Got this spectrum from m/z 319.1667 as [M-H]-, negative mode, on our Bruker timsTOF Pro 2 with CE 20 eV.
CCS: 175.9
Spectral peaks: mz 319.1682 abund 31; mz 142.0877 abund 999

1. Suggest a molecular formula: C17H24N2O4
2. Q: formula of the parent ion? C17H23N2O4-
3. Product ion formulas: 142.0877 C7H12NO2-
4. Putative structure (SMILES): CCOc1ccccc1CNC(=O)N1CCC(C)C(C(=O)O)C1
